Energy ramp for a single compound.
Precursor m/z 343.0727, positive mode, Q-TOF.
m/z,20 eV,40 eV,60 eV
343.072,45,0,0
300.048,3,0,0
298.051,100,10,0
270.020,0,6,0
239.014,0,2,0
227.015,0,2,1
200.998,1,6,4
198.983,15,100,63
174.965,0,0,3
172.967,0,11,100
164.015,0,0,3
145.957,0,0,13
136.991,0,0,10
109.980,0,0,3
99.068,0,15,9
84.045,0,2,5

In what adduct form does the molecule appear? [M+H]+. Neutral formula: C14H16Cl2N4O2. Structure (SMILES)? c1(Cl)cc(Cl)c2nc(CN3CCOC(C)C3C(N)=O)cn2c1.
